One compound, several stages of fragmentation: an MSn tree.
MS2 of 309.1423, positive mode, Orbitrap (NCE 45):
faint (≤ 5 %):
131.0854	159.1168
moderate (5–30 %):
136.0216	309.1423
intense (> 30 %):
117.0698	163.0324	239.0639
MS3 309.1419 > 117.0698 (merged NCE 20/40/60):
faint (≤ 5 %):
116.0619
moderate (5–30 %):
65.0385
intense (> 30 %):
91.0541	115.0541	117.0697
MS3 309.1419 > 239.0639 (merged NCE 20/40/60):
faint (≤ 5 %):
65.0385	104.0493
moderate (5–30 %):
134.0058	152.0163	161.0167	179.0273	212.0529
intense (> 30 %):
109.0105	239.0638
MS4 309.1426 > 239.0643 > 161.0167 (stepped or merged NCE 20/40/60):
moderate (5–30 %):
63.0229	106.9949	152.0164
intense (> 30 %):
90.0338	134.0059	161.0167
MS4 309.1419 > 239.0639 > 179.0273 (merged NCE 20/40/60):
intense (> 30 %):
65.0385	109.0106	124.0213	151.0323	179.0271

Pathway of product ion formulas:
C19H21N2S+ -(C10H12N2S)-> C9H9+
C19H21N2S+ -(C5H10)-> C14H11N2S+ -(C6H6)-> C8H5N2S+
adduct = [M+H]+
formula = C19H20N2S
smiles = CC(C)C1CN2C(=NC1c1ccccc1)Sc1ccccc12
